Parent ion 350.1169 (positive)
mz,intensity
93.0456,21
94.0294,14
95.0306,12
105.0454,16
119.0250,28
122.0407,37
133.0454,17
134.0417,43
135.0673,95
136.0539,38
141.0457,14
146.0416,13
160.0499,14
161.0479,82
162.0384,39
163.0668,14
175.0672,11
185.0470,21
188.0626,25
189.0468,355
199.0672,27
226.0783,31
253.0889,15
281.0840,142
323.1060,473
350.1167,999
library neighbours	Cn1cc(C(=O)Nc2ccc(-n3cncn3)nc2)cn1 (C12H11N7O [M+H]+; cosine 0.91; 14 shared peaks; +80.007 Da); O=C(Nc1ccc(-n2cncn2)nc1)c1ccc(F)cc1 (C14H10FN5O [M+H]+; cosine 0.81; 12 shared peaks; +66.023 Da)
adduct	[M+H]+
formula	C17H12FN7O
precursor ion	C17H13FN7O+
fragments	281.0840 C15H10FN4O+, 189.0468 C10H6FN2O+
groups	amide; benzene ring; pyridine; pyrazole; aryl fluoride
smiles	O=C(Nc1ccc(-n2cncn2)nc1)c1cnn(-c2ccccc2F)c1
name	1-(2-fluorophenyl)-N-[6-(1H-1,2,4-triazol-1-yl)pyridin-3-yl]-1H-pyrazole-4-carboxamide
instrument	Bruker timsTOF Pro 2
collision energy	20/40/60 eV combined
ccs	194.0
